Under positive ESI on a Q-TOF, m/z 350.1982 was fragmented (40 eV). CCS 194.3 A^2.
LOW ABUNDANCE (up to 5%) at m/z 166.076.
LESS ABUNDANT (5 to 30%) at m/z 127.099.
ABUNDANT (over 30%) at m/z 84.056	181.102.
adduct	[M+H]+
neutral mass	349.1903
fragments	181.102 C14H13+; 127.099 C5H11N4+; 84.056 C3H6N3+
formula	C20H23N5O
smiles	Cc1cccc(-c2ccc(CNC(=O)N(C)Cc3ncnn3C)cc2)c1
